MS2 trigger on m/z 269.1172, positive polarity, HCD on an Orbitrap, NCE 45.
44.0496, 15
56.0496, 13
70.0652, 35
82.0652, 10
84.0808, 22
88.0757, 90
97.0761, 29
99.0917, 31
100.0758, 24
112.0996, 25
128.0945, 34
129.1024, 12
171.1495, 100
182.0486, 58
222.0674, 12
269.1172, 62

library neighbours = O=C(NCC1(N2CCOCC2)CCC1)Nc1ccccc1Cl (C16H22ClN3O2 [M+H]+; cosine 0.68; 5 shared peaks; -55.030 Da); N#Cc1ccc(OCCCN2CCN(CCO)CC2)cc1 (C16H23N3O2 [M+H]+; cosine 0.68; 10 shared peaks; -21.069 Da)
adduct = [M+H]+
formula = C9H20N2O5S
class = Piperazines
smiles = O=S(=O)(O)CC(O)CN1CCN(CCO)CC1
name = HEPPSO
